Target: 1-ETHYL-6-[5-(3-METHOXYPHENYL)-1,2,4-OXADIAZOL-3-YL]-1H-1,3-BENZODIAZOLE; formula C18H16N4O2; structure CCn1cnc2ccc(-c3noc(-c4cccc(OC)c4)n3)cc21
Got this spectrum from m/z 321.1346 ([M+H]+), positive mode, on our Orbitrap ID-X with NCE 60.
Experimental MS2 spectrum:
#质荷比, 相对强度
125.059, 31
135.044, 57
144.055, 18
160.050, 81
172.087, 42
188.082, 100
250.085, 25
278.116, 70
